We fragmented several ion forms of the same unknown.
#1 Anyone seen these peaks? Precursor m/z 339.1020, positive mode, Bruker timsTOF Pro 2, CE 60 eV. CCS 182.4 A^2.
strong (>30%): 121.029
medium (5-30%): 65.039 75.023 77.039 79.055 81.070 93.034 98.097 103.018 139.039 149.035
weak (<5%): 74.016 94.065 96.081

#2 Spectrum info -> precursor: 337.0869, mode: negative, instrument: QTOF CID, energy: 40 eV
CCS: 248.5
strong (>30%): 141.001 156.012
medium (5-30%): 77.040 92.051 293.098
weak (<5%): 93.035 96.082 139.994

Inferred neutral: 338.0947 from 339.1020 as [M+H]+; 338.0942 from 337.0869 as [M-H]-
Q: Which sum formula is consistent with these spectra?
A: C15H18N2O5S
Q: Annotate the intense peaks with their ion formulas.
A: from the [M-H]- precursor, 293.098 C14H17N2O3S-, 156.012 C6H6NO2S-, 141.001 C6H5O2S-, 92.051 C6H6N-, 77.040 C6H5-
Q: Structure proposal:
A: CC1=CCCN(C(=O)CNS(=O)(=O)c2ccc(C(=O)O)cc2)C1
